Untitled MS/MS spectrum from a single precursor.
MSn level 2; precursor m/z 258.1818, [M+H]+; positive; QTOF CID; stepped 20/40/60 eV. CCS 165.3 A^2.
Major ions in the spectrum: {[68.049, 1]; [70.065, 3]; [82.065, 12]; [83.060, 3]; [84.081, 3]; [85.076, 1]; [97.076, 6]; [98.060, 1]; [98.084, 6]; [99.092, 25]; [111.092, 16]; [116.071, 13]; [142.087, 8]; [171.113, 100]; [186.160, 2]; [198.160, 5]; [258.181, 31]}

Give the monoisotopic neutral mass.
257.1739
Precursor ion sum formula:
C12H24N3O3+
Which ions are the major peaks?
171.113 C8H15N2O2+; 116.071 C5H10NO2+; 111.092 C6H11N2+; 99.092 C5H11N2+; 82.065 C5H8N+
The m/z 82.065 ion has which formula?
C5H8N+
Neutral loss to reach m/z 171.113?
C4H9NO
What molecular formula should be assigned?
C12H23N3O3
Total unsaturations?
3
Moieties:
amide, methoxy, tertiary amine, piperazine
Any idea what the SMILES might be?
COCC(=O)N1CCN(CC(=O)NC(C)C)CC1
Structure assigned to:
2-[4-(2-methoxyacetyl)piperazin-1-yl]-N-(propan-2-yl)acetamide
